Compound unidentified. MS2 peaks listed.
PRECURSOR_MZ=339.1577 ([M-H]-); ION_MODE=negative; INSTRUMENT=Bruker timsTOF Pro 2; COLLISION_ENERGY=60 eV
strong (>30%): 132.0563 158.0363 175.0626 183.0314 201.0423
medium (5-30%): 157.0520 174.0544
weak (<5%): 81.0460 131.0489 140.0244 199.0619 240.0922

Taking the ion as [M-H]-, the neutral mass is 339.1577 + 1.0073 = 340.1650 Da.
Formula: C17H20N6O2, +0.6 ppm, RDBE 11 (one of 45 candidates at 10 ppm).
Product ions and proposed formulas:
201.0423 C9H5N4O2-, loss of C8H14N2
183.0314 C9H3N4O-, loss of C8H16N2O
175.0626 C8H7N4O-, loss of C9H12N2O
158.0363 C8H4N3O-, loss of C9H15N3O
157.0520 C8H5N4-, loss of C9H14N2O2
132.0563 C7H6N3-, loss of C10H13N3O2
Spectrum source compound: CCC(C)n1nc(C(=O)Nc2nc3cc(C(N)=O)ccc3[nH]2)cc1C, C17H20N6O2.
